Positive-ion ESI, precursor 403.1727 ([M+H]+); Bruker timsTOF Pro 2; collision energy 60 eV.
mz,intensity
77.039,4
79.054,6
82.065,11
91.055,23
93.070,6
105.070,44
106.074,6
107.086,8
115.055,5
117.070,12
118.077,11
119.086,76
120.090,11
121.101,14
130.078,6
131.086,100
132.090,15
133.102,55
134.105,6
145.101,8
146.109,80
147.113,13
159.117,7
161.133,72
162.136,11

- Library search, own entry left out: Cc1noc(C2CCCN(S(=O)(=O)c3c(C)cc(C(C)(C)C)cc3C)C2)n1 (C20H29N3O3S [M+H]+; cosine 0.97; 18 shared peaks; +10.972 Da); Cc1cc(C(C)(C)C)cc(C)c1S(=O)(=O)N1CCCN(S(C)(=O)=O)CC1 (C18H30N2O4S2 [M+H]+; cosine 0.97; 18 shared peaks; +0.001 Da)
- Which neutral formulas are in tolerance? C15H31FN2O5S2 (-1.0 ppm), C18H30N2O4S2 (+1.8 ppm), C17H33F2O2PS2 (+6.6 ppm), C21H24ClFN4O (+7.8 ppm); 130 CHNOPSFCl formulas within 10 ppm
- Neutral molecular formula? C18H30N2O4S2
- Formula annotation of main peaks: 161.133 C12H17+, 146.109 C11H14+, 105.070 C8H9+
- Predicted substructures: sulfonamide, benzene ring, piperidine
- Give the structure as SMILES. Cc1cc(C(C)(C)C)cc(C)c1S(=O)(=O)N1CCC(NS(C)(=O)=O)CC1
